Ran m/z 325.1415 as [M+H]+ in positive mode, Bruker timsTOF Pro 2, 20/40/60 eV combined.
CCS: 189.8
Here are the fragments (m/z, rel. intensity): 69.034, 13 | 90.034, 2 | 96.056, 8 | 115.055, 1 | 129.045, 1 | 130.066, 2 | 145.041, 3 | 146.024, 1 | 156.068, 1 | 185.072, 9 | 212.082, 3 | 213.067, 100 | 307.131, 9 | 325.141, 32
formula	C16H16N6O2
smiles	Cc1nc(CNC(=O)c2cccc(-c3noc(C4CC4)n3)c2)n[nH]1
